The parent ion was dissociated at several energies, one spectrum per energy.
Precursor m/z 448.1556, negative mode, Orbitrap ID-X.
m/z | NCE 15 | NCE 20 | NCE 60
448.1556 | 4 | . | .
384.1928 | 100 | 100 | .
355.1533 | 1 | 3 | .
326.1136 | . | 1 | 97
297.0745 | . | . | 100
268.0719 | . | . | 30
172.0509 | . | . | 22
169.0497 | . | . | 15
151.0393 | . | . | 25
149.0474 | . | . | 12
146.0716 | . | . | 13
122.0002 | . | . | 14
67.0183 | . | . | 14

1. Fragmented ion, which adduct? [M-H]-
2. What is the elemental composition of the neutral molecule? C21H27N3O6S
3. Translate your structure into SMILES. CCOc1cc(C(=O)Nc2ccc3c(c2)N(C)S(=O)(=O)N3C)cc(OCC)c1OCC
